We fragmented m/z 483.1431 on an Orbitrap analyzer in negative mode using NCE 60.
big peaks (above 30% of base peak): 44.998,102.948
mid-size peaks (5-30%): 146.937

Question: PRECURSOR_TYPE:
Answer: [M+HCOO]-
Question: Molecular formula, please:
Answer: C22H27ClO7
Question: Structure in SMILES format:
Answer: CCOc1ccc(Cc2cc(C3(OC)OC(CO)C(O)C(O)C3O)ccc2Cl)cc1
